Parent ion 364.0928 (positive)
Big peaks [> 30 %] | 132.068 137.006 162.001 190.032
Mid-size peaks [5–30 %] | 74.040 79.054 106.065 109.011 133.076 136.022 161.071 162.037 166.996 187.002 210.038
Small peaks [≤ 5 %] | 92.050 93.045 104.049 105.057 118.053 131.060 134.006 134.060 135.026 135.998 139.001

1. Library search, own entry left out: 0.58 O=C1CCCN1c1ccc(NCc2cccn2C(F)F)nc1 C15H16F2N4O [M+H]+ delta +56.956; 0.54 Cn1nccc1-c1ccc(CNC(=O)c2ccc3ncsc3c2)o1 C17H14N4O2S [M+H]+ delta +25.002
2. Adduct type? [M+H]+
3. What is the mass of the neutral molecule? 363.0853
4. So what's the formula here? C17H15F2N3O2S
5. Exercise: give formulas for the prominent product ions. 190.032 C10H8NOS+, 162.001 C8H4NOS+, 132.068 C8H8N2+
6. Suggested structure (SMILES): S(c1ccccc1C(=O)NCCn1cc(-c2ccoc2)cn1)C(F)F
7. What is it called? 2-[(difluoromethyl)sulfanyl]-N-{2-[4-(furan-3-yl)-1H-pyrazol-1-yl]ethyl}benzamide
8. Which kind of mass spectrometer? Orbitrap ID-X
9. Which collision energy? NCE 60
